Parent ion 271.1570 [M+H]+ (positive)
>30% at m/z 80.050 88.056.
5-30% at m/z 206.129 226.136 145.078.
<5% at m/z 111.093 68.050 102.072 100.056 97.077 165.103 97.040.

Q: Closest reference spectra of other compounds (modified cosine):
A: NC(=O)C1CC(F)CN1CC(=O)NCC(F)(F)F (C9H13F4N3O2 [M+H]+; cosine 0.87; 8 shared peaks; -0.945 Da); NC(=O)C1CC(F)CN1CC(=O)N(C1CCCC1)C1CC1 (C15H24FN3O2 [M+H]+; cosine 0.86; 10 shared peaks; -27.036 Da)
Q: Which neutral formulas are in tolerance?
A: C13H23N2O2P (0.0 ppm), C12H19FN4O2 (+1.9 ppm), C10H24FN2O3P (-4.2 ppm); 12 CHNOPSFCl formulas within 10 ppm
Q: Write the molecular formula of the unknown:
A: C12H19FN4O2
Q: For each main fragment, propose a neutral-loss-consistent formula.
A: 226.136 C11H17FN3O+; 206.129 C11H16N3O+; 145.078 C6H10FN2O+; 111.093 C6H11N2+; 102.072 C5H9FN+; 100.056 C5H7FN+; 88.056 C4H7FN+; 68.050 C4H6N+
Q: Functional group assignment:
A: amide; tertiary amine; nitrile; pyrrolidine
Q: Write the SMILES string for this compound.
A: CCN(CCC#N)C(=O)CN1CC(F)CC1C(N)=O
Q: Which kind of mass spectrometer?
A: Bruker timsTOF Pro 2
Q: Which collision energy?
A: 40 eV
Q: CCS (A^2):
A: 158.0
